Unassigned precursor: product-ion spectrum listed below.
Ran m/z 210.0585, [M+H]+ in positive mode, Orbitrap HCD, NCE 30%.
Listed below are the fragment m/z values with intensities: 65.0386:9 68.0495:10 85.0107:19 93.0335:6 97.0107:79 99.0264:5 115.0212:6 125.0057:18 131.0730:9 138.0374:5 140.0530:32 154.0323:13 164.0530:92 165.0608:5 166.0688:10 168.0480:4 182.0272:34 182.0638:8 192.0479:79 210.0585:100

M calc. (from [M+H]+): 210.0585 - 1.0073 = 209.0512 Da
Candidate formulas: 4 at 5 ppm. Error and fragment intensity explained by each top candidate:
C8H5F2N5 -0.4 ppm, 12%
C10H11NO2S +0.8 ppm, 100%
C7H12FNO3S -4.6 ppm, 36%
C5H12ClN5S +4.9 ppm, 27%
Alternative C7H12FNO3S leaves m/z 164.0530 unexplained; C10H11NO2S annotates it as C9H10NS+.
With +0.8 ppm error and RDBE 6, C10H11NO2S fits the fragments better than the alternatives.
Working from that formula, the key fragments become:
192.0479 C10H10NOS+, loss of water (H2O)
182.0272 C8H8NO2S+, loss of ethylene (C2H4)
164.0530 C9H10NS+, loss of formic acid (or H2O + CO) (CH2O2)
154.0323 C7H8NOS+, loss of C3H4O
140.0530 C7H10NS+, loss of C3H2O2
Substructure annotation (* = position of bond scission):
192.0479 *C(=O)c1sc(C2CC2)nc1C1CC1
164.0530 *c1sc(C2CC2)nc1C1CC1
With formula C10H11NO2S, the structure that explains the spectrum is O=C(O)c1sc(C2CC2)nc1C1CC1.
